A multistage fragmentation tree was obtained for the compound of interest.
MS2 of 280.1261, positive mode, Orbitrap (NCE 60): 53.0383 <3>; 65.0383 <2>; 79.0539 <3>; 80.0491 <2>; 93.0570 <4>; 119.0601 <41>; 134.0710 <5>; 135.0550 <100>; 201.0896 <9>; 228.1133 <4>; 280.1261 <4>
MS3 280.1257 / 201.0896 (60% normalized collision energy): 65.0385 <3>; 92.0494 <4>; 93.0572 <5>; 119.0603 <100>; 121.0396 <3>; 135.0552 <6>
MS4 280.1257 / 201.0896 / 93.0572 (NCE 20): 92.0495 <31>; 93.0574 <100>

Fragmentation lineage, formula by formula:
C14H16F2N3O+, minus C3H5F2 gives C11H11N3O+, minus C5H4N2O gives C6H7N+
- Which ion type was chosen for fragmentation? [M+H]+
- Anyone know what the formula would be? C14H15F2N3O
- Molecular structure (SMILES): Cc1cncc(-c2noc(C3(C(F)F)CCCC3)n2)c1
